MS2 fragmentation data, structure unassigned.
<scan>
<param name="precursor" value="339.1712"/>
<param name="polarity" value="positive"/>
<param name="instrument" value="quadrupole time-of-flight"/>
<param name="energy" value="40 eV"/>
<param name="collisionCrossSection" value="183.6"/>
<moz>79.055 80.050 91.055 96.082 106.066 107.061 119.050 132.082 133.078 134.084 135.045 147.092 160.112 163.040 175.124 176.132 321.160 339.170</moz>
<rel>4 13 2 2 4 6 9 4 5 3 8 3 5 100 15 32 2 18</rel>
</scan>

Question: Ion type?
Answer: [M+H]+
Question: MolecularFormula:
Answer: C20H22N2O3
Question: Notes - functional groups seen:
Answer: carboxylic acid, amide, benzene ring, pyridine
Question: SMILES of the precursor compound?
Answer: O=C(O)Cc1cccc(C(=O)N2CCCCCC2c2ccncc2)c1
Question: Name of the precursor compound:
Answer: 2-{3-[2-(pyridin-4-yl)azepane-1-carbonyl]phenyl}acetic acid
